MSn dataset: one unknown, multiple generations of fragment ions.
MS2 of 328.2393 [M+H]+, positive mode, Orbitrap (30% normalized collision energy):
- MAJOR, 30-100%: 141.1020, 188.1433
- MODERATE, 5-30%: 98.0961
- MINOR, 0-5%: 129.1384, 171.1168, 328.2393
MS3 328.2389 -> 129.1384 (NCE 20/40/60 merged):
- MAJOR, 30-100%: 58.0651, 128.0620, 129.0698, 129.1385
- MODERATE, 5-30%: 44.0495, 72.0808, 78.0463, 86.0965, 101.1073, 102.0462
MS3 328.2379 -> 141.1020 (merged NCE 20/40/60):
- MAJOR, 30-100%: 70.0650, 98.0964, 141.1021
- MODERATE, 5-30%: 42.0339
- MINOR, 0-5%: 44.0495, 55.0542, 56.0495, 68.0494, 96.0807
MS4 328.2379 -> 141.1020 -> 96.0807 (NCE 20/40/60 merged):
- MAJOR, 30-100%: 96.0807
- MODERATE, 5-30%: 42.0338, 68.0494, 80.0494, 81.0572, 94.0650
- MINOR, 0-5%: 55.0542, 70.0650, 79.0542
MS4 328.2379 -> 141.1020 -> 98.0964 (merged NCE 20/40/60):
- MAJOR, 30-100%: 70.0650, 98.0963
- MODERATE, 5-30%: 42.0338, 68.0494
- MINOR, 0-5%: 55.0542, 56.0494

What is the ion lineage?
C20H30N3O+ -(C13H17N)-> C7H13N2O+ -(CH3NO)-> C6H10N+
C20H30N3O+ -(C13H17N)-> C7H13N2O+ -(CHNO)-> C6H12N+
{"formula": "C20H29N3O", "name": "(1R,3R,5S)-N-(1-methylpiperidin-3-yl)-3-phenyl-8-azabicyclo[3.2.1]octane-8-carboxamide", "smiles": "CN1CCCC(NC(=O)N2C3CCC2CC(c2ccccc2)C3)C1"}
